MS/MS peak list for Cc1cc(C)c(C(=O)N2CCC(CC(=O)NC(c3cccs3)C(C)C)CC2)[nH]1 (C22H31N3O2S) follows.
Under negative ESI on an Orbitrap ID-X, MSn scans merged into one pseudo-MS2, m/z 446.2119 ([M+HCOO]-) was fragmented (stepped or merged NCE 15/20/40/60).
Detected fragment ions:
big peaks (> 30 %):
44.998 82.995 [C4H3S-] 400.205 [C22H30N3O2S-]
mid-size peaks (5–30 %):
137.071 [C7H9N2O-] 195.149 [C11H19N2O-] 279.152 [C15H23N2OS-]
small peaks (≤ 5 %):
262.126 [C15H20NOS-] 316.201 [C18H26N3O2-]
